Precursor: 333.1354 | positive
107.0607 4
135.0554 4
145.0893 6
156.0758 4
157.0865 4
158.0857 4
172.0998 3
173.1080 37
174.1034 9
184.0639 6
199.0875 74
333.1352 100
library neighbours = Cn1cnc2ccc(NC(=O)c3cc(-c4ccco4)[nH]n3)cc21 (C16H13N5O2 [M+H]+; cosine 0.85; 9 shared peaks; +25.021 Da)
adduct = [M+H]+
formula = C19H16N4O2
precursor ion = C19H17N4O2+
fragments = 199.0875 C12H11N2O+, 184.0639 C11H8N2O+, 173.1080 C11H13N2+
smiles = Cc1cc(C)c2cc(NC(=O)c3cc(-c4ccco4)[nH]n3)ccc2n1
name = N-(2,4-dimethylquinolin-6-yl)-5-(furan-2-yl)-1H-pyrazole-3-carboxamide
instrument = Bruker timsTOF Pro 2
collision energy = stepped 20/40/60 eV
ccs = 183.9
